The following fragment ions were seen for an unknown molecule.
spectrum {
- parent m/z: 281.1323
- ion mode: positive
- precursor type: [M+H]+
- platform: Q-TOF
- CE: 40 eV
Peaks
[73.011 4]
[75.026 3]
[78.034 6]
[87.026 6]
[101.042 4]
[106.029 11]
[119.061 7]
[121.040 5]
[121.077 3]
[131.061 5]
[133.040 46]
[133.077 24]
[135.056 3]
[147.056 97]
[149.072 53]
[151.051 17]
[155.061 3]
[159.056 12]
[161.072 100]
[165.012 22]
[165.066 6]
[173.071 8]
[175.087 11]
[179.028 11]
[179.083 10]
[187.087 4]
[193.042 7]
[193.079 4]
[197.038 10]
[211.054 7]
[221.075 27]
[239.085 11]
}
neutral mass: 280.1245
precursor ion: C14H21N2O2S+
fragments: 221.075 C11H13N2OS+; 165.012 C7H5N2OS+; 161.072 C9H9N2O+; 151.051 C7H7N2O2+; 149.072 C8H9N2O+; 147.056 C8H7N2O+; 133.077 C8H9N2+; 133.040 C7H5N2O+
formula: C14H20N2O2S
rdbe: 6
groups: ester, aniline nitrogen, thioether, pyridine
smiles: CC(C)OC(=O)c1cccnc1N1CCCSCC1
